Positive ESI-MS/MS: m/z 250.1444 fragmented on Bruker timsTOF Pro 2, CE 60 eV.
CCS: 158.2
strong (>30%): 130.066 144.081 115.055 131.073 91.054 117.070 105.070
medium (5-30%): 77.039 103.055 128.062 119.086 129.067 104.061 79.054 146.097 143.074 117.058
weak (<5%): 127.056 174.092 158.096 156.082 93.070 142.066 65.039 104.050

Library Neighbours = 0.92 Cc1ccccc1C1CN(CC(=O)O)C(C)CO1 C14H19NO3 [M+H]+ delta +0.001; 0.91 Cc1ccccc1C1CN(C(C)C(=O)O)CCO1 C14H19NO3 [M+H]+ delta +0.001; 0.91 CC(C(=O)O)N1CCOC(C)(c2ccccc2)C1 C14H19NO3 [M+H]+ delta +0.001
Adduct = [M+H]+
Candidate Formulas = C11H20FNO4 (-2.1 ppm), C14H19NO3 (+2.5 ppm), C9H20ClN5O (+6.0 ppm), C8H20N5O2P (+6.7 ppm); 8 CHNOPSFCl formulas within 10 ppm
Formula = C14H19NO3
Fragments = 144.081 C10H10N+, 131.073 C9H9N+, 130.066 C9H8N+, 117.070 C9H9+, 115.055 C9H7+, 105.070 C8H9+, 91.054 C7H7+, 77.039 C6H5+
Smiles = Cc1ccccc1C1CN(CCC(=O)O)CCO1
